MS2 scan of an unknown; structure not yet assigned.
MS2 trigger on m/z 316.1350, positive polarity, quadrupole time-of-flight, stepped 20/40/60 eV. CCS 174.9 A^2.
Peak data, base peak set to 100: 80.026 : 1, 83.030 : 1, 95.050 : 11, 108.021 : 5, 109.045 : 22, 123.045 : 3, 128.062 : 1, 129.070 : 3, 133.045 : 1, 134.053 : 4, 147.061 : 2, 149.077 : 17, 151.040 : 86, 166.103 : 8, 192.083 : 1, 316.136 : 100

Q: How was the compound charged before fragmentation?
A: [M+H]+
Q: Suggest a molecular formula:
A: C18H18FNO3
Q: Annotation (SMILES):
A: COc1ccc(C(=O)N2CCC(c3cccc(F)c3)C2)c(O)c1
